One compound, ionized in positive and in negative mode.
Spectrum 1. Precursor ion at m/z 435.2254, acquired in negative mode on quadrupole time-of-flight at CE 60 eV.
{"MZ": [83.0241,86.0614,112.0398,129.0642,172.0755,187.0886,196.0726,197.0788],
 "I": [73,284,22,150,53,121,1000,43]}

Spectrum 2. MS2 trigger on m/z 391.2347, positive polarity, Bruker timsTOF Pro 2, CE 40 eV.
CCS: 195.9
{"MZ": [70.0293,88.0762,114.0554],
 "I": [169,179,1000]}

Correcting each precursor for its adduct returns 390.2272 from 435.2254 as [M+HCOO]-; 390.2274 from 391.2347 as [M+H]+.
1. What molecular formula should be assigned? C20H30N4O4
2. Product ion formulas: from the [M+H]+ precursor, 114.0554 C5H8NO2+, 88.0762 C4H10NO+, 70.0293 C3H4NO+
3. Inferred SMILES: CC(c1ccccc1)C(CNC(=O)N1CCOCC1)NC(=O)N1CCOCC1
